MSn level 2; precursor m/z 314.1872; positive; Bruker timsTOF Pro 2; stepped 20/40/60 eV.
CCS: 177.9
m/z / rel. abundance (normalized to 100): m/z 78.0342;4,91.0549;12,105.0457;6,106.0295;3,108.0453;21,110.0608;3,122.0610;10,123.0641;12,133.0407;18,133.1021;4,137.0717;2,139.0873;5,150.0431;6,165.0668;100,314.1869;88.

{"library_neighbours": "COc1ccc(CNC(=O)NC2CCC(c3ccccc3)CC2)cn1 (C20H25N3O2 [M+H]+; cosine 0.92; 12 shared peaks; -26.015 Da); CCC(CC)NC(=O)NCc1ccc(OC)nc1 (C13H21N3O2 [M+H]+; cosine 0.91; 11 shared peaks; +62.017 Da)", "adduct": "[M+H]+", "neutral_mass": "313.1790", "formula": "C18H23N3O2", "rdbe": "9", "smiles": "COc1ccc(CNC(=O)NC(c2ccccc2)C(C)C)cn1"}
